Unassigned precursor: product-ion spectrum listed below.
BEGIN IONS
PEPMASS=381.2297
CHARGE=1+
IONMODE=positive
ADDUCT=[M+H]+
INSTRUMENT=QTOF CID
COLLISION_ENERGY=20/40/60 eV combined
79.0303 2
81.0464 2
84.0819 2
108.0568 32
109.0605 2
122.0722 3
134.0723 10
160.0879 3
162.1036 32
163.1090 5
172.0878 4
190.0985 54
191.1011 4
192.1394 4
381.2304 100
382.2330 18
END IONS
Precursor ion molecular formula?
C22H29N4O2+
Top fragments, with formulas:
192.1394 C12H18NO+; 190.0985 C10H12N3O+; 162.1036 C9H12N3+; 134.0723 C7H8N3+; 108.0568 C5H6N3+
Marker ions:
84.0819 = tetrahydropyridinium (piperidine type)
From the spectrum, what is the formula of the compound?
C22H28N4O2
Rings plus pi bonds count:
11
What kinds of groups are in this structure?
amide, aniline nitrogen, benzene ring, piperidine
Propose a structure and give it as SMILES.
Cc1ccc(OC2CCN(C(=O)C3CCN(c4cnccn4)CC3)CC2)cc1
